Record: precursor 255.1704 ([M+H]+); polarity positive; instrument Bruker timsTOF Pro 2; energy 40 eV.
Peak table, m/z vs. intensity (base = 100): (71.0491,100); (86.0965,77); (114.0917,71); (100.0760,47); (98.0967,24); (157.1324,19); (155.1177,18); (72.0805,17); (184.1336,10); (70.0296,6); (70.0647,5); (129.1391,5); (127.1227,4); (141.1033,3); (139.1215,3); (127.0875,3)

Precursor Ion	C13H23N2O3+
Formula	C13H22N2O3
Groups	amide; lactam; piperazine
Smiles	CC1C(C)N(C(=O)C2CCCO2)C(C)C(=O)N1C
